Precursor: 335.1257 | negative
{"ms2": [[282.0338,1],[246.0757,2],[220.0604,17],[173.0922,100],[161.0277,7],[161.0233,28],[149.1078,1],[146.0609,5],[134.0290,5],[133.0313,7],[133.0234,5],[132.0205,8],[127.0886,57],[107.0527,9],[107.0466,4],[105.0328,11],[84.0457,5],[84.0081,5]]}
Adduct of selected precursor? [M-H]-. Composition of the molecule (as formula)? C16H20N2O6. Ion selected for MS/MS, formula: C16H19N2O6-. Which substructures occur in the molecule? carboxylic acid, amide, alcohol, tertiary amine, benzene ring, pyrrolidine. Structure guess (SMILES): CN(CC(=O)O)C1CN(C(=O)Cc2ccc3c(c2)OCO3)CC1O. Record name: 2-{[(4R)-1-[2-(1,3-dioxaindan-5-yl)acetyl]-4-hydroxypyrrolidin-3-yl](methyl)amino}acetic acid. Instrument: Bruker timsTOF Pro 2. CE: 40 eV. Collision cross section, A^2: 186.0.
